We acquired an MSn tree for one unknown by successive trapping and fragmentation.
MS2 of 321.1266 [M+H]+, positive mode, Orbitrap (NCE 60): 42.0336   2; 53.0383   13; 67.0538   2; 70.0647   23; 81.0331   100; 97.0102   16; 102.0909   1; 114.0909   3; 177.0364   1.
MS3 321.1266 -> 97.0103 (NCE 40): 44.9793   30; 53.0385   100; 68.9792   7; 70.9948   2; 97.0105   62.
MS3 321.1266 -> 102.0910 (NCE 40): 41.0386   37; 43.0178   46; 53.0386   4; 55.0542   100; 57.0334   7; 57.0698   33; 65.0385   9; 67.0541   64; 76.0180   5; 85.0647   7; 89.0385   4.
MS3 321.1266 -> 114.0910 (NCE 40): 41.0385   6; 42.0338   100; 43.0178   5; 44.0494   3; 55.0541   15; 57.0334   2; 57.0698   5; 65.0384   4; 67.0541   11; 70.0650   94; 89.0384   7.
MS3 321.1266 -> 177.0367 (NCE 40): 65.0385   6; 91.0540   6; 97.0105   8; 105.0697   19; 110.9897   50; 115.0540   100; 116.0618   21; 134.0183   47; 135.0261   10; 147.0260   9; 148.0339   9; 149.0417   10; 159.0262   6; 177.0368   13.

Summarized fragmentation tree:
C16H21N2O3S+ -(C11H16N2O3)-> C5H5S+
C16H21N2O3S+ -(C11H9NO2S)-> C5H12NO+
C16H21N2O3S+ -(C10H9NO2S)-> C6H12NO+
Composition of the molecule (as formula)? C16H20N2O3S. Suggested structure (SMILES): C1COCCC1N(Cc1ccco1)C(=O)NCc1cccs1.
